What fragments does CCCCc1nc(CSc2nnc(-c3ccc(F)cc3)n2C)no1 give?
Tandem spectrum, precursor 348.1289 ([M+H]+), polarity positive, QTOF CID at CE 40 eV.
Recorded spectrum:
s, >30%: 208.0346,209.0421,210.0501 | m, 5-30%: 122.0406,136.0563,137.0554,149.0514,178.0773,212.0465,264.0712 | w, <5%: 84.0811,85.0652,97.0398,151.0673,176.0626,193.0890,222.0494,224.0523,265.0697,348.1292
Ion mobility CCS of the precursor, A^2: 183.7
